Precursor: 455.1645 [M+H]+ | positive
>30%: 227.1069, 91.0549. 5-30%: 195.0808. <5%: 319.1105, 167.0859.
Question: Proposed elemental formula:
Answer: C24H26N2O5S
Question: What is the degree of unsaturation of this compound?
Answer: 13
Question: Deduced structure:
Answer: CS(=O)(=O)Nc1ccccc1C(=O)N(C)Cc1ccc(OCc2ccccc2)c(OC)c1
Question: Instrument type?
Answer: Bruker timsTOF Pro 2
Question: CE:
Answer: stepped 20/40/60 eV
Question: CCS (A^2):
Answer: 193.1
